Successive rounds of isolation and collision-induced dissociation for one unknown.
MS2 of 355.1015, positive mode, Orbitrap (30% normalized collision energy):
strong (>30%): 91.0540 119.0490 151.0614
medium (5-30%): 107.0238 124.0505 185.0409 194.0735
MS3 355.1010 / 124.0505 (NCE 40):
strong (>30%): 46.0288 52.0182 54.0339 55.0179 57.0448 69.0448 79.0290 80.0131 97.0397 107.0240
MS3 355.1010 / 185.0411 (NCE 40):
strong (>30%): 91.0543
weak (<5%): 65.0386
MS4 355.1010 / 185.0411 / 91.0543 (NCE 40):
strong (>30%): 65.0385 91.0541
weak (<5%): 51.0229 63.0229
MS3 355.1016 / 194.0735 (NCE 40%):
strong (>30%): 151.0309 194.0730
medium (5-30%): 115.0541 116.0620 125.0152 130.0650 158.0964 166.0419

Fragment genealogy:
C15H14F3N4O3+, minus C6H7FN4O gives C9H7F2O2+, minus C2F2O2 gives C7H7+
{"adduct": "[M+H]+", "formula": "C15H13F3N4O3", "name": "2-({3-methyl-[1,2]oxazolo[5,4-d]pyrimidin-4-yl}amino)-2-[2-(trifluoromethoxy)phenyl]ethan-1-ol", "smiles": "Cc1noc2ncnc(NC(CO)c3ccccc3OC(F)(F)F)c12"}
